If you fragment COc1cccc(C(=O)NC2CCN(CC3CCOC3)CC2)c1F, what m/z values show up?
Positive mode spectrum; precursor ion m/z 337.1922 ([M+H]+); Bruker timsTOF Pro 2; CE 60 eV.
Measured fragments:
153.0352:999 125.0402:325 123.0358:22 112.0322:22 110.0169:295 98.0969:692 97.0451:57 96.0810:84 95.0298:261 83.0500:45 82.0663:35 77.0394:200 75.0239:26 70.0663:167
Ion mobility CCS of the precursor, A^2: 182.5
